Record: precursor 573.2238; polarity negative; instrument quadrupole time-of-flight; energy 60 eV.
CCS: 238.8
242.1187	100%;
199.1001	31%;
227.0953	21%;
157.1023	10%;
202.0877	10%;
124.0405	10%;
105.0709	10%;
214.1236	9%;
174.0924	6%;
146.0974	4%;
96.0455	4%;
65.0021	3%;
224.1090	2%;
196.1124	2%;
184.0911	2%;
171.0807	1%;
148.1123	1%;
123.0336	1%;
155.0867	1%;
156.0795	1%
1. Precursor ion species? [2M-H]-
2. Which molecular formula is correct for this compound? C16H17NO4
3. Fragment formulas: 242.1187 C15H16NO2-, 214.1236 C14H16NO-, 174.0924 C11H12NO-, 124.0405 C6H6NO2-, 105.0709 C8H9-
4. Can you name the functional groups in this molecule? carboxylic acid; amide; benzene ring; furan
5. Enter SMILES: Cc1ccc(C)c(CN(C)C(=O)c2cc(C(=O)O)co2)c1
6. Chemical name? 5-{[(2,5-dimethylphenyl)methyl](methyl)carbamoyl}furan-3-carboxylic acid
